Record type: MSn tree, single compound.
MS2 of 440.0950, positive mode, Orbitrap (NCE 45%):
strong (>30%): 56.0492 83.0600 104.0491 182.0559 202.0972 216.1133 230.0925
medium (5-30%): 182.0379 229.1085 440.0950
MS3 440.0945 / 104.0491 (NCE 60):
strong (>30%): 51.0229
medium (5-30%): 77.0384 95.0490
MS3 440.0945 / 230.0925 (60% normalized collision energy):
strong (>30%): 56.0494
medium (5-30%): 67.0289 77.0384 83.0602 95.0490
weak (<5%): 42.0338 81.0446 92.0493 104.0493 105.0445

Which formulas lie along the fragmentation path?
C21H19ClN5O2S+, minus C14H13ClN4O2S gives C7H6N+
{"adduct": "[M+H]+", "formula": "C21H18ClN5O2S", "smiles": "Cc1c(N=C2SCC(=O)N2N=Cc2ccccc2Cl)c(=O)n(-c2ccccc2)n1C"}
